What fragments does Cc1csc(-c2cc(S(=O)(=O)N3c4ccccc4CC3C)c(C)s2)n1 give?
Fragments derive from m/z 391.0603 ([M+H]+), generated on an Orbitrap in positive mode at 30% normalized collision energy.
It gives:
118.0652:28 132.0809:37 133.0887:100 134.0963:3 148.0758:3 179.9940:4 183.9888:8 194.0096:5 195.0173:99 196.0249:5 210.0045:7 212.0202:3 257.9714:8 259.9870:10 391.0614:23
